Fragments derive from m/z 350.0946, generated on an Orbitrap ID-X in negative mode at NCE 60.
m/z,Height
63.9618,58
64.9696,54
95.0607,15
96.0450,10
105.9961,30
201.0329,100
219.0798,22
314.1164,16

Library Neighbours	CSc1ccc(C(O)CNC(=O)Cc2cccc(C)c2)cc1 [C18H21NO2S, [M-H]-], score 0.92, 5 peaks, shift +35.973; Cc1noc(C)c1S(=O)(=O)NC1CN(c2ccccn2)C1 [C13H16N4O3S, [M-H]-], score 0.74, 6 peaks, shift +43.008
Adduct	[M+Cl]-
Neutral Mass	315.1253
Formula	C13H21N3O4S
Fragments	96.0450 C5H6NO-, 64.9696 HO2S-, 63.9618 O2S-
Smiles	C1(NS(=O)(=O)c2c(C)noc2C)CN(C2CCOCC2)C1
